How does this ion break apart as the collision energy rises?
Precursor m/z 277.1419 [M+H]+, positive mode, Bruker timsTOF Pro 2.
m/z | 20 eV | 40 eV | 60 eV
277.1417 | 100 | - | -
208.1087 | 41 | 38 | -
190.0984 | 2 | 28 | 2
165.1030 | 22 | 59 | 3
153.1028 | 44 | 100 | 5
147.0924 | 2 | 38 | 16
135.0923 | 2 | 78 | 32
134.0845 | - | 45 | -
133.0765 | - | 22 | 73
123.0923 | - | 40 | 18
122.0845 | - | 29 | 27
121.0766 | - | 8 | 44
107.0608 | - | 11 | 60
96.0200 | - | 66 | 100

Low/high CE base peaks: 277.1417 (C12H17N6O2+) / 96.0200 (C3H2N3O+).
Assigned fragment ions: 208.1087 C10H14N3O2+; 190.0984 C10H12N3O+; 165.1030 C9H13N2O+; 153.1028 C8H13N2O+; 147.0924 C9H11N2+; 135.0923 C8H11N2+; 134.0845 C8H10N2+; 133.0765 C8H9N2+
Give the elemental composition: C12H16N6O2
SMILES: Cn1ccnc1C1OCCC1CNC(=O)c1nc[nH]n1
